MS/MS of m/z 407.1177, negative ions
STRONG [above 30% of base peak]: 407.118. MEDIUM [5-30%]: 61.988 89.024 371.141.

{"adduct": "[M+Cl]-", "formula": "C20H21FN2O4", "precursor_ion": "C20H21ClFN2O4-", "fragments": "371.141 C20H20FN2O4-", "neutral_losses": "ClH (hydrogen chloride) to 371.141", "smiles": "COc1cc(OC)cc(C(=O)NCC2CC(=O)N(c3ccc(F)cc3)C2)c1", "instrument": "Orbitrap ID-X", "collision_energy": "merged NCE 15/20/60"}
